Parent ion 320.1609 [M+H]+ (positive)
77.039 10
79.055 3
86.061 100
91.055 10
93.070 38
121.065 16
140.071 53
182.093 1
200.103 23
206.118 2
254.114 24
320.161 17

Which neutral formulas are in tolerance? C8H23ClFN7O3 (+0.4 ppm), C16H21N3O4 (+1.3 ppm), C11H21F4N3O3 (+5.4 ppm), C16H22ClN5 (-8.6 ppm), C13H25N3O4S (-9.3 ppm); 30 CHNOPSFCl formulas within 10 ppm
Neutral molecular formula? C16H21N3O4
Resolved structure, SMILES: n1c(C2COCCN2C(=O)C2CC3C=CC2C3)noc1COC
What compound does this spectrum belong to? 4-{bicyclo[2.2.1]hept-5-ene-2-carbonyl}-3-[5-(methoxymethyl)-1,2,4-oxadiazol-3-yl]morpholine
MS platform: Bruker timsTOF Pro 2
Energy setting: stepped 20/40/60 eV
Collision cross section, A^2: 175.6
